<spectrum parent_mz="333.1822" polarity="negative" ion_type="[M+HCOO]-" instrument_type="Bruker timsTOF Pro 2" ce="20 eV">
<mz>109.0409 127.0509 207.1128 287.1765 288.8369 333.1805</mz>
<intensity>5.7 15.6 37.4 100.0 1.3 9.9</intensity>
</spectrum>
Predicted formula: C17H24N2O2
Detected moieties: amide
Canonical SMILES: O=C(NC1CC=CCC1)C1CC1C(=O)NC1CC=CCC1
Known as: (1R,2R)-N1,N2-bis(cyclohex-3-en-1-yl)cyclopropane-1,2-dicarboxamide
